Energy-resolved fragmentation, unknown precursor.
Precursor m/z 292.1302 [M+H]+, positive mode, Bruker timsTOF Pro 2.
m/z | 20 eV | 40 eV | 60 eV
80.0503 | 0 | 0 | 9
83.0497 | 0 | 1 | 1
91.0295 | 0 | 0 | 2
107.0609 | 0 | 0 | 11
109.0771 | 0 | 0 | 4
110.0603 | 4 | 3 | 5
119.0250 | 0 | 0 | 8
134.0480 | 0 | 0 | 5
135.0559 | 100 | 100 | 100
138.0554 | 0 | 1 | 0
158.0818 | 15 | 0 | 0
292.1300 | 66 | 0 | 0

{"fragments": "158.0818 C7H12NO3+, 135.0559 C7H7N2O+, 107.0609 C6H7N2+", "formula": "C14H17N3O4", "smiles": "Cc1cnccc1NC(=O)N1CC2COCC2(C(=O)O)C1"}
